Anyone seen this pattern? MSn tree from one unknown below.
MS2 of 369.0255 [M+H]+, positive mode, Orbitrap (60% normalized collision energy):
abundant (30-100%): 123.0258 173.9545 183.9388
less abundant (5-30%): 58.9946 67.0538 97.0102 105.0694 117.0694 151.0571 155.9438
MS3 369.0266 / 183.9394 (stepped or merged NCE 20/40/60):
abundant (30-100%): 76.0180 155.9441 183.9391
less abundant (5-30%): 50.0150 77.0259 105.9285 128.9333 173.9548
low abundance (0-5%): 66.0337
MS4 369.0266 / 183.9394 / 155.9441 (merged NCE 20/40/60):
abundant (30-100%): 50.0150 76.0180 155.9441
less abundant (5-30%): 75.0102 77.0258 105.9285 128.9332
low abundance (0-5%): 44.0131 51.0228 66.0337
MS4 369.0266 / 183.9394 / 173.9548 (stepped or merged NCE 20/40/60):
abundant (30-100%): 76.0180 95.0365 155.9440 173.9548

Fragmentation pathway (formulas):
C15H18BrN2O2S+, minus C9H15NOS gives C6H3BrNO+, minus CO gives C5H3BrN+
{"formula": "C15H17BrN2O2S", "smiles": "C(CCO)(CCNC(=O)c1cncc(Br)c1)c1cccs1"}
